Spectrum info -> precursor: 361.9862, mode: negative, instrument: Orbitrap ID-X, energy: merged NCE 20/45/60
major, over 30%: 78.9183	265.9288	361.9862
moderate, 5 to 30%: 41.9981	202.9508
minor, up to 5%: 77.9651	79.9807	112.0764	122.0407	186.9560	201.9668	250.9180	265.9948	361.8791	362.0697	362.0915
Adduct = [M-H]-
Formula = C13H15BrFNO3S
Smiles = Cc1cc(S(=O)(=O)NC(=O)C2CC2(C)C)cc(Br)c1F
